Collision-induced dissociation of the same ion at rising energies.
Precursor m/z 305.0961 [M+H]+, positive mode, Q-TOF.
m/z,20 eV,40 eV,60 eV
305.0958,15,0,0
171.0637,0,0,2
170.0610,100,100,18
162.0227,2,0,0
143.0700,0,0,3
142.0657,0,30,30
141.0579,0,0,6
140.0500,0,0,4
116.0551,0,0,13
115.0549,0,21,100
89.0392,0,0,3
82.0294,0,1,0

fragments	170.0610 C11H8NO+; 142.0657 C10H8N+
formula	C15H16N2O3S
smiles	C1C(S(C)(=O)=O)CN1C(=O)c1c[nH]cc1-c1ccccc1
name	3-(3-methanesulfonylazetidine-1-carbonyl)-4-phenyl-1H-pyrrole
